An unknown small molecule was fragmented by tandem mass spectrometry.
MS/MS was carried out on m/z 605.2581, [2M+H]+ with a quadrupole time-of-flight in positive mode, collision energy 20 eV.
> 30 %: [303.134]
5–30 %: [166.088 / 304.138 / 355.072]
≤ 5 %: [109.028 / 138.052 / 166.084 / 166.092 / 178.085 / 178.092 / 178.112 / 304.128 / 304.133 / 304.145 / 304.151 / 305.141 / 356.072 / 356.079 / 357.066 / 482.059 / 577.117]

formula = C16H18N2O4
smiles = c1cc(C(=O)NCc2ccc(OCC(=O)NC)cc2)oc1C
name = 5-methyl-N-({4-[(methylcarbamoyl)methoxy]phenyl}methyl)furan-2-carboxamide
